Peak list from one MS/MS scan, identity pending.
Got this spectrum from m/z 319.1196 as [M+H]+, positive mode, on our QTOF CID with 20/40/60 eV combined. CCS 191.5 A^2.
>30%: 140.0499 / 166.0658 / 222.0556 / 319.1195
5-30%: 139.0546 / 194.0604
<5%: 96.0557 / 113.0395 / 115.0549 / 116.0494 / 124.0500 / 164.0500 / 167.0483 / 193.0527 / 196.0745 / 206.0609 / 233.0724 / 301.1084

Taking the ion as [M+H]+, the neutral mass is 319.1196 - 1.0073 = 318.1123 Da.
Elemental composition C18H14N4O2 (+2.0 ppm, RDBE 14), picked from 59 formulas within 10 ppm.
Formulas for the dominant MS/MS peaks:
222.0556 C14H8NO2+, loss of C4H7N3
194.0604 C13H8NO+, loss of C5H7N3O
166.0658 C12H8N+, loss of C6H7N3O2
139.0546 C11H7+, loss of C7H8N4O2
96.0557 C4H6N3+, loss of C14H9NO2
Here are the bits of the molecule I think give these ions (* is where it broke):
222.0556 *C(=O)c1cccc(Oc2ccc(C#N)cc2)c1
194.0604 *c1cccc(Oc2ccc(C#N)cc2)c1
96.0557 *Nc1cnn(C)c1
Hence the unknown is Cn1cc(NC(=O)c2cccc(Oc3ccc(C#N)cc3)c2)cn1, corresponding to C18H14N4O2.
